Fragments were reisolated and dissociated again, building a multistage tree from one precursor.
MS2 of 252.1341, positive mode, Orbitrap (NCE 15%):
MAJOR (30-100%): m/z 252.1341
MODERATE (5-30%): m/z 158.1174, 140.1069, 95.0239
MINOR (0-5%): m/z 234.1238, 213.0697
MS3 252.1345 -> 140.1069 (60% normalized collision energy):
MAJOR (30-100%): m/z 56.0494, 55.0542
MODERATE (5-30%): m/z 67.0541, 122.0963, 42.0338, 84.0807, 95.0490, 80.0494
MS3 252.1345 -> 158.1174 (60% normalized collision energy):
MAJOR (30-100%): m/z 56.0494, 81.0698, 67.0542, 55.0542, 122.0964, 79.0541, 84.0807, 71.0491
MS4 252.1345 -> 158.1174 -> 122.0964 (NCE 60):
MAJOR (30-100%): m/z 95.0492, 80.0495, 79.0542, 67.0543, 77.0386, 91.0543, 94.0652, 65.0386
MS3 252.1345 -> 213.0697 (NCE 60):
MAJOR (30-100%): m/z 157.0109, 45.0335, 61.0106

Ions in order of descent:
C12H18N3O3+ -(C4H4N2O2)-> C8H14NO+
C12H18N3O3+ -(C4H2N2O)-> C8H16NO2+ -(H4O2)-> C8H12N+
{"adduct": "[M+H]+", "formula": "C12H17N3O3", "smiles": "O=C(O)CCC1CCN(C(=O)c2cn[nH]c2)CC1"}
